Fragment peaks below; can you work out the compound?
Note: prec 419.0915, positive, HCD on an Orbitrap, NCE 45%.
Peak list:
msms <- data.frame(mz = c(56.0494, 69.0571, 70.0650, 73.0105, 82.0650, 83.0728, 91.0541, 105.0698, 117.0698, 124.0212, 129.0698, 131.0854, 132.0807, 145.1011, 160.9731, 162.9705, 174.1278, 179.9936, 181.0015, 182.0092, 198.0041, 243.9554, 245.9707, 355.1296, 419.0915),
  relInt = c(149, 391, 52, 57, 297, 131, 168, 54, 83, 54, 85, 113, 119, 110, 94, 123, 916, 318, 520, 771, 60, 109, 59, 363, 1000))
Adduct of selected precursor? [M+H]+. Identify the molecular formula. C20H22N2O2S3. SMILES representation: Cc1csc(-c2csc(S(=O)(=O)N3CCC(Cc4ccccc4)CC3)c2)n1. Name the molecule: 4-BENZYL-1-{[4-(4-METHYL-1,3-THIAZOL-2-YL)THIOPHEN-2-YL]SULFONYL}PIPERIDINE.
